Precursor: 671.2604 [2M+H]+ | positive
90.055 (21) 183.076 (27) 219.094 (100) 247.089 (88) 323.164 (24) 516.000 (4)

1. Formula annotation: C16H18FN3O4
2. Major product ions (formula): 183.076 C8H11N2O3+, 90.055 C3H8NO2+
3. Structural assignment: CC(=O)NC(Cc1c[nH]c2cc(F)ccc12)C(=O)NCCC(=O)O
4. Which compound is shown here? 3-[2-acetamido-3-(6-fluoro-1H-indol-3-yl)propanamido]propanoic acid
5. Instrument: Bruker timsTOF Pro 2
6. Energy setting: 40 eV
